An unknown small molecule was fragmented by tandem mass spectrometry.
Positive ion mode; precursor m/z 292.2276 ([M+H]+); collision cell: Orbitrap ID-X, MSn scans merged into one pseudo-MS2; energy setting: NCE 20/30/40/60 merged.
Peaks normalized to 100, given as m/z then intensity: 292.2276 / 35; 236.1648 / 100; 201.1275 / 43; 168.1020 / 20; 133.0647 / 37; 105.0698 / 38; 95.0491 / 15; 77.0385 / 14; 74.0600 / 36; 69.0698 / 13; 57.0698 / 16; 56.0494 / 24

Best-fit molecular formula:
C18H29NO2
Any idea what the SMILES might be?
N(CC(O)COc1ccccc1C1CCCC1)C(C)(C)C
Name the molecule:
penbutolol
